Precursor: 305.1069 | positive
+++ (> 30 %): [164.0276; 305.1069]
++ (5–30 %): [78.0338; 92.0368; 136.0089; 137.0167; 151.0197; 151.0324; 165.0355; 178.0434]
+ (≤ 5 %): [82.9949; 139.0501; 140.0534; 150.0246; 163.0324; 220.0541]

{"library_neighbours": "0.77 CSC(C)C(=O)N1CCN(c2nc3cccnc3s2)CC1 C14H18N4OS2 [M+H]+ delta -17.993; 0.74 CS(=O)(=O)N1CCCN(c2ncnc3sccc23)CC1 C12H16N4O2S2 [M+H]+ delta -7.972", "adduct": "[M+H]+", "neutral_mass": "304.0994", "formula": "C14H16N4O2S", "fragments": "178.0434 C8H8N3S+; 165.0355 C7H7N3S+; 164.0276 C7H6N3S+; 151.0197 C6H5N3S+; 137.0167 C6H5N2S+; 136.0089 C6H4N2S+; 92.0368 C5H4N2+; 78.0338 C5H4N+", "smiles": "O=C(NC1CC1)C1CN(c2nc3cnccc3s2)CCO1", "instrument": "Orbitrap ID-X, MSn scans merged into one pseudo-MS2", "collision_energy": "stepped or merged NCE 20/40/60"}
